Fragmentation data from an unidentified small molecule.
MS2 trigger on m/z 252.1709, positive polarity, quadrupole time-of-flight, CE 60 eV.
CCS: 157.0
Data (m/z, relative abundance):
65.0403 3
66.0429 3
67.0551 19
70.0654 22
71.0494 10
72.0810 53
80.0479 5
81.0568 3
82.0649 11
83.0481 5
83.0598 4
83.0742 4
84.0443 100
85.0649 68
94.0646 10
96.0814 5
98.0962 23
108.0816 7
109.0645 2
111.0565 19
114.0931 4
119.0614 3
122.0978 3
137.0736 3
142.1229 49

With [M+H]+ as the ion type, we get M = 252.1709 - 1.0073 = 251.1636.
We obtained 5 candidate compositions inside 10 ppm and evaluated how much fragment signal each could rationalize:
C13H21N3O2 +1.0 ppm, 95%
C10H22FN3O3 -3.6 ppm, 55%
C8H22ClN7 +4.4 ppm, 53%
C11H26NO3P -5.6 ppm, 54%
C12H26ClNO2 -6.3 ppm, 13%
Selected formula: C13H21N3O2 (error +1.0 ppm, RDBE 5).
Proposed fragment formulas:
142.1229 C8H16NO+, loss of C5H6N2O
98.0962 C6H12N+, loss of C7H10N2O2
85.0649 C5H9O+, loss of C8H13N3O
84.0443 C4H6NO+, loss of C9H16N2O
72.0810 C4H10N+, loss of C9H12N2O2
70.0654 C4H8N+, loss of C9H14N2O2
67.0551 C5H7+, loss of C8H15N3O2
Formula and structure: C13H21N3O2; Cc1cc(O)nc(C(C)N(C)CC2CCCO2)n1
